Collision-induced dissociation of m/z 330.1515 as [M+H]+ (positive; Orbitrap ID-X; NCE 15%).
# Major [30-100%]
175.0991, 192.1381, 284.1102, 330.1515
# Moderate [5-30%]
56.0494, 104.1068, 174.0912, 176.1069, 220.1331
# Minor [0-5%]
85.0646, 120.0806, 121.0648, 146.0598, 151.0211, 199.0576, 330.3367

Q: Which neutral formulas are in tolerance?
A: C11H27N3O4S2 (-0.2 ppm), C19H23NO2S (-2.2 ppm), C17H17F2N5 (-3.0 ppm), C13H28ClNO4S (+4.5 ppm); 21 CHNOPSFCl formulas within 5 ppm
Q: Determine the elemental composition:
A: C19H23NO2S
Q: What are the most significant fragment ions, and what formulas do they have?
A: 284.1102 C17H18NOS+; 220.1331 C13H18NO2+; 192.1381 C12H18NO+; 175.0991 C11H13NO+; 174.0912 C11H12NO+
Q: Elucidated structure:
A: CCOCCCNC(=O)C(Sc1ccccc1)c1ccccc1
